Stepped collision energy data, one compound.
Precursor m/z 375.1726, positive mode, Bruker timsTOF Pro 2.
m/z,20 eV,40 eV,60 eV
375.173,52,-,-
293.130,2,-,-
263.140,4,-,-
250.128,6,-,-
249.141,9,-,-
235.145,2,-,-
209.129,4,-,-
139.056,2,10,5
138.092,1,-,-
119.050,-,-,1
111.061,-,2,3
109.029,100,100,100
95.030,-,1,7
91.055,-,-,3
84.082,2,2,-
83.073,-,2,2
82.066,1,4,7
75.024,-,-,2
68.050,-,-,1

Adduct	[M+H]+
Formula	C20H23FN2O4
Smiles	Cc1occc1C(=O)NC1CCN(C(=O)C(C)Oc2cccc(F)c2)CC1
